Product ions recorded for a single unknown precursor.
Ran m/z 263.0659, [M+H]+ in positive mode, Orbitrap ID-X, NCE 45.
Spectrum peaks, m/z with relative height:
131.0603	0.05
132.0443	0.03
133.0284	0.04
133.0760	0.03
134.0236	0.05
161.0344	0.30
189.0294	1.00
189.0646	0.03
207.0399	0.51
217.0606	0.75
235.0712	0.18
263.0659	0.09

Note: [M+H]+ assumed; M = 263.0659 - 1.0073 = 262.0586 Da.
A 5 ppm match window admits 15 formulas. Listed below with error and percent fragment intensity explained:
C10H12F2N2O2S -0.5 ppm, 89%
C12H10N2O5 -1.3 ppm, 99%
C11H16FO2PS -2.5 ppm, 84%
Looks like C12H10N2O5 is the answer: fragments fit, -1.3 ppm, RDBE 9.
Interpretation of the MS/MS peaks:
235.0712 C11H11N2O4+, loss of carbon monoxide (CO)
217.0606 C11H9N2O3+, loss of formic acid (or H2O + CO) (CH2O2)
207.0399 C9H7N2O4+, loss of C3H4O
189.0294 C9H5N2O3+, loss of C3H6O2
161.0344 C8H5N2O2+, loss of C4H6O3
Fragment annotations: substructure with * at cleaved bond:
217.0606 *c1nn(CC)c2cc3c(cc2c1=O)OCO3
189.0294 *c1nn(*)c2cc3c(cc2c1=O)OCO3
Top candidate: cinoxacin, C12H10N2O5, SMILES CCn1nc(C(=O)O)c(=O)c2cc3c(cc21)OCO3
Q: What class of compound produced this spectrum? Benzodiazines
